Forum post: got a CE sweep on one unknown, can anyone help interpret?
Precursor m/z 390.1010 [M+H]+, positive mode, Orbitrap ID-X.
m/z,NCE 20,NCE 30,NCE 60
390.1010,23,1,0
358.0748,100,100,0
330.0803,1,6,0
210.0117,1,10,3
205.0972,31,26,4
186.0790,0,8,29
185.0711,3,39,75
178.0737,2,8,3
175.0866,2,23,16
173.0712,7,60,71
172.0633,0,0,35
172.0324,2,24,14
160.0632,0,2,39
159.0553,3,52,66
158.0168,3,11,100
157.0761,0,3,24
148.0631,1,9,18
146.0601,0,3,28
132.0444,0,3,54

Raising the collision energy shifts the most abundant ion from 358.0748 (C18H14ClFN3O2+) to 158.0168 (C7H6ClFN+).
{"fragments": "358.0748 C18H14ClFN3O2+, 205.0972 C11H13N2O2+, 185.0711 C11H9N2O+, 175.0866 C10H11N2O+, 173.0712 C10H9N2O+, 172.0324 C8H8ClFN+, 159.0553 C9H7N2O+, 158.0168 C7H6ClFN+", "formula": "C19H17ClFN3O3", "smiles": "COCc1nc2cc(NC3CCN(c4ccc(F)c(Cl)c4)C3=O)ccc2o1"}
